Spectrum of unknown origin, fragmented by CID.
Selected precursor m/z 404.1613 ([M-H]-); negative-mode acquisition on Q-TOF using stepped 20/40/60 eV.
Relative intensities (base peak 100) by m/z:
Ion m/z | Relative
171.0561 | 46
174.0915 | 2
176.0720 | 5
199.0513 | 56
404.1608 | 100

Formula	C23H23N3O4
Smiles	O=C(CCc1nc2ccccc2c(=O)[nH]1)N1CCCC1c1ccc2c(c1)OCCO2
